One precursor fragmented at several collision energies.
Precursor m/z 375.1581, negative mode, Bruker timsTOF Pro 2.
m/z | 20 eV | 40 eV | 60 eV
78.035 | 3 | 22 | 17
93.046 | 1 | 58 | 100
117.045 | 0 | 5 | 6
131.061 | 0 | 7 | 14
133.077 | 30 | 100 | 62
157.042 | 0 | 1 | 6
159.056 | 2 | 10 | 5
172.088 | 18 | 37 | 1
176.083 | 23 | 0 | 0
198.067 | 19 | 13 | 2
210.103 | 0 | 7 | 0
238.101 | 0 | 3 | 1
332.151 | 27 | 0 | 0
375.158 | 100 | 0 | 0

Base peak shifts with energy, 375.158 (C20H19N6O2-) first, then 93.046 (C5H5N2-) at the top of the ramp.
Q: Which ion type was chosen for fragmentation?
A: [M-H]-
Q: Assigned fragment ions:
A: 332.151 C19H18N5O-; 198.067 C11H8N3O-; 176.083 C9H10N3O-; 172.088 C10H10N3-; 133.077 C8H9N2-; 131.061 C8H7N2-; 93.046 C5H5N2-; 78.035 C5H4N-
Q: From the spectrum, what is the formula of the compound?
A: C20H20N6O2
Q: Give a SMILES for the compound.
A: CCc1c(C(=O)Nc2ccc3c(c2)N(C(N)=O)CC3)cnn1-c1ccccn1
